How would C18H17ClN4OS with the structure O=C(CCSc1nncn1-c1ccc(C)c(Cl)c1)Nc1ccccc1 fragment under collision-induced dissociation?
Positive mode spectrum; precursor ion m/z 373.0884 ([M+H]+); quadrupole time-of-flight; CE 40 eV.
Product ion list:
Ion m/z    Height
77.038     3
92.050     2
94.065     31
106.065    18
120.045    6
120.081    5
130.066    11
148.076    86
167.037    7
226.021    100
280.031    2
